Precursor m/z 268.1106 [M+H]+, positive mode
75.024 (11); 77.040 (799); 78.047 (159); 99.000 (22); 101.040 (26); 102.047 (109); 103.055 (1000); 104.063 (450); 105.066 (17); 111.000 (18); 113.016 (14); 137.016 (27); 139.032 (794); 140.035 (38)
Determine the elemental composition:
C14H18ClNO2
Precursor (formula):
C14H19ClNO2+
Major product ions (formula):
139.032 C8H8Cl+; 104.063 C8H8+; 103.055 C8H7+; 102.047 C8H6+; 77.040 C6H5+
Assigned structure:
Cc1c(Cl)cccc1CN1CCCC(C(=O)O)C1
Instrument:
Bruker timsTOF Pro 2
Energy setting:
60 eV
